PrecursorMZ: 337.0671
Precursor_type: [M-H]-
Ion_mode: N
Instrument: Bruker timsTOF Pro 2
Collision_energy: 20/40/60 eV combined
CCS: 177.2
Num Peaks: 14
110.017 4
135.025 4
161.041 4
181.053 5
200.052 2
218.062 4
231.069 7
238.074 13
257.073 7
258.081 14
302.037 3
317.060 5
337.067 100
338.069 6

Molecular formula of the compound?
C15H15FN2O4S
Proposed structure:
CNC(=O)c1cccc(NS(=O)(=O)c2ccc(OC)cc2F)c1
